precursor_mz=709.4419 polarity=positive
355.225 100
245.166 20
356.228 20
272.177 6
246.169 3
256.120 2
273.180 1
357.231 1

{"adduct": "[2M+H]+", "neutral_mass": "354.2168", "formula": "C19H26N6O", "smiles": "Cc1cc(C(=O)N2CCCC(C)C2)ccc1NCc1nnnn1C1CC1", "instrument": "Bruker timsTOF Pro 2", "collision_energy": "40 eV", "ccs": "261.6"}
